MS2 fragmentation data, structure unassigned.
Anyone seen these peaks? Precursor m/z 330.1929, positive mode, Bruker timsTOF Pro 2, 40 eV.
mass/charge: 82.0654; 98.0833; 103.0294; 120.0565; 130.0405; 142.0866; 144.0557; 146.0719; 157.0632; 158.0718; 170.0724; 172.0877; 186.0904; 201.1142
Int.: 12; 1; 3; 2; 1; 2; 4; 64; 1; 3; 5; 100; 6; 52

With [M+H]+ as the ion type, we get M = 330.1929 - 1.0073 = 329.1856.
Only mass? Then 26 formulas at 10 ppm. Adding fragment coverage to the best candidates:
C17H23N5O2 +1.4 ppm, 100%
C14H24FN5O3 -2.1 ppm, 93%
C9H27N7O4S +3.3 ppm, 64%
C12H21F2N9 -9.6 ppm, 35%
In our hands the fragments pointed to C17H23N5O2: +1.4 ppm, RDBE 9.
Assigned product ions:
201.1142 C11H13N4+, loss of C6H11NO2
172.0877 C10H10N3+, loss of C7H14N2O2
170.0724 C10H8N3+, loss of C7H16N2O2
158.0718 C9H8N3+, loss of C8H16N2O2
146.0719 C8H8N3+, loss of C9H16N2O2
144.0557 C8H6N3+, loss of C9H18N2O2
82.0654 C5H8N+, loss of C12H16N4O2
Structure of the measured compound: 2-{4-[3-(morpholin-4-yl)-3-oxopropyl]piperazin-1-yl}pyridine-4-carbonitrile, C17H23N5O2, N#Cc1ccnc(N2CCN(CCC(=O)N3CCOCC3)CC2)c1.
